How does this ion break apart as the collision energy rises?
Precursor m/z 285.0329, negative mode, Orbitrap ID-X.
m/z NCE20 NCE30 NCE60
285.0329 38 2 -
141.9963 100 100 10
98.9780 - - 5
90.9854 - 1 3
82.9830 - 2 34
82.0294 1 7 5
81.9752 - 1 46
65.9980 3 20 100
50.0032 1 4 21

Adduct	[M-H]-
Fragments	141.9963 C5H4NO2S-, 82.9830 C3HNS-, 81.9752 C3NS-
Formula	C14H10N2O3S
Smiles	COC(=O)c1csc(C(=O)c2c[nH]c3ccccc23)n1
